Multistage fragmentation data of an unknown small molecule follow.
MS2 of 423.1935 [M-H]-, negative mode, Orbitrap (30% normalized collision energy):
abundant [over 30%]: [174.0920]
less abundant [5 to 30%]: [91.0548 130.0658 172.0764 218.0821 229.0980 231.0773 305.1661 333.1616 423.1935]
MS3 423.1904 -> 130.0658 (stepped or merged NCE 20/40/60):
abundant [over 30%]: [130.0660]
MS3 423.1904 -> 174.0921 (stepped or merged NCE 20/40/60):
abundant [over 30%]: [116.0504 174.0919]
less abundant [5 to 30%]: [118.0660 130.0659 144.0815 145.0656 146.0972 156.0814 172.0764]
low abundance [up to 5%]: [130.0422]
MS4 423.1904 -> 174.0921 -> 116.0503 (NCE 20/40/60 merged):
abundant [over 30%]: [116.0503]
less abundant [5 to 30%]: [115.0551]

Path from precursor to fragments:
C24H27N2O5- -(C15H19NO5)-> C9H8N-
C24H27N2O5- -(C13H15NO4)-> C11H12NO- -(C3H6O)-> C8H6N-
Formula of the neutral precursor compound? C24H28N2O5
Canonical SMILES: CCOC(=O)C(CCc1ccccc1)NC1CCc2ccccc2N(CC(=O)O)C1=O
Best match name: benazepril
